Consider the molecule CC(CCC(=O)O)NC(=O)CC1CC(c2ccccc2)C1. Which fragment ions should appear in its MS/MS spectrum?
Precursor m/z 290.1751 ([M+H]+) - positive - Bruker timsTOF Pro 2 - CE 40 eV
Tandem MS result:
<mzs>83.049 91.055 100.076 101.061 105.070 117.070 118.087 155.086</mzs>
<intensities>8 100 78 21 3 4 4 6</intensities>
Ion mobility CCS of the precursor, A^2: 172.6
